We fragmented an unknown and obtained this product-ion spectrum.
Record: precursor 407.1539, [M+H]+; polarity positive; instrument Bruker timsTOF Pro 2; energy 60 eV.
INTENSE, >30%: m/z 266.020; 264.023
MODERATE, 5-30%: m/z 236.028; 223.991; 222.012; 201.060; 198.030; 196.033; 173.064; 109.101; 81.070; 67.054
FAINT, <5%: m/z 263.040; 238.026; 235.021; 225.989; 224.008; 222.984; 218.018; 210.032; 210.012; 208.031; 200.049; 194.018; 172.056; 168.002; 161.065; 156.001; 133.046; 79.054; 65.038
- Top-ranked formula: C21H24ClFN2O3
- SMILES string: O=C(NCC(O)C1CCCCC1)c1cn(C2CC2)c2cc(Cl)c(F)cc2c1=O
